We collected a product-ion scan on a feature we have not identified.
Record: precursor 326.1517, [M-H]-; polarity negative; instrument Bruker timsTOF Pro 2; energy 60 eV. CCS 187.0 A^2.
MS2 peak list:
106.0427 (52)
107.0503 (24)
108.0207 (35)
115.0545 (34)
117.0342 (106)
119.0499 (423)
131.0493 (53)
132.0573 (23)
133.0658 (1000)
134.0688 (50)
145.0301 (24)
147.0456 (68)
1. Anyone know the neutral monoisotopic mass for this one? 327.1583
2. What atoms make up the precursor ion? C18H20N3O3-
3. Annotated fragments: 147.0456 C9H7O2-; 133.0658 C9H9O-; 131.0493 C9H7O-; 119.0499 C8H7O-; 117.0342 C8H5O-; 115.0545 C9H7-; 108.0207 C4H2N3O-; 106.0427 C5H4N3-
4. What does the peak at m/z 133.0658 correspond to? C9H9O-
5. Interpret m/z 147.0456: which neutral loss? C9H13N3O
6. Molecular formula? C18H21N3O3
7. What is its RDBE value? 10
8. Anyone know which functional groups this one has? amide, benzene ring, pyrazole
9. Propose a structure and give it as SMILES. O=C(Nc1cnn(CC2CCCO2)c1)C1COc2ccccc2C1
